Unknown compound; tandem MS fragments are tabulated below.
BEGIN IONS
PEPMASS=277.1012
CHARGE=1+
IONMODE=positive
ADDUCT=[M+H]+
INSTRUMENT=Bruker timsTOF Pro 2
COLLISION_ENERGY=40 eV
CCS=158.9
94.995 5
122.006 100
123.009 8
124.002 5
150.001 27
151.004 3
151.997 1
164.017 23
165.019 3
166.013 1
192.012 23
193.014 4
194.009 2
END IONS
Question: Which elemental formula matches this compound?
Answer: C14H16N2O2S
Question: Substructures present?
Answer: amide; thiophene
Question: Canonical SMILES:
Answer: CCN(C(=O)c1nc(-c2cccs2)oc1C)C1CC1
